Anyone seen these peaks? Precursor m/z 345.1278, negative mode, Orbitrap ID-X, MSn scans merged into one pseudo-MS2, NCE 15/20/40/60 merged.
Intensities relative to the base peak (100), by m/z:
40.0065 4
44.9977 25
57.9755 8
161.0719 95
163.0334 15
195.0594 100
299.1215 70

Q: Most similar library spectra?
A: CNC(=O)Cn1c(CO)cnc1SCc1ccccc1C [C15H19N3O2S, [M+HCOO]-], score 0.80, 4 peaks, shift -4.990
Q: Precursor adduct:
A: [M+HCOO]-
Q: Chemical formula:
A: C17H20N2OS
Q: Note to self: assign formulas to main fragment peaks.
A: 299.1215 C17H19N2OS-; 195.0594 C9H11N2OS-; 163.0334 C8H7N2S-; 57.9755 CNS-
Q: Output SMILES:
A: COc1ccccc1CNC(=S)NCCc1ccccc1
